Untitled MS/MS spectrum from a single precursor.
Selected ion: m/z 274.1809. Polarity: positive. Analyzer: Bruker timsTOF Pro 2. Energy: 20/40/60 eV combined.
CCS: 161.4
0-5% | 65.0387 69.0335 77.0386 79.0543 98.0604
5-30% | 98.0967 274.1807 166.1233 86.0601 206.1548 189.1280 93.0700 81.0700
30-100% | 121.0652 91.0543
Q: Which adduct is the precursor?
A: [M+H]+
Q: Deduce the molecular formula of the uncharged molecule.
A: C17H23NO2
Q: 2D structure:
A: COc1ccccc1C1(CNC(=O)C2CC2)CCCC1
